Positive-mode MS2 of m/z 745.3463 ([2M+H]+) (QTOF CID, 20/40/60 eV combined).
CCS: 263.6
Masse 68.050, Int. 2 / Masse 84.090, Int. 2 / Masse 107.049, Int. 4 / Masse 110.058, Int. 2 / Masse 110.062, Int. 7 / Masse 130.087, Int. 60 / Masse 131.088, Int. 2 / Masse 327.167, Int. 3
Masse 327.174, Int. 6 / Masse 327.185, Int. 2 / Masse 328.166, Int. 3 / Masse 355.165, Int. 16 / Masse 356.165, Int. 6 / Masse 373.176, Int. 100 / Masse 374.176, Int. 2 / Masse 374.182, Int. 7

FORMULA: C20H24N2O5
FRAGMENTS: 373.176 C20H25N2O5+, 355.165 C20H23N2O4+, 130.087 C6H12NO2+, 107.049 C7H7O+
RDBE: 10
SMILES: C1CCC(C(=O)O)N(C(=O)Cc2ccc(OCc3c(C)noc3C)cc2)C1
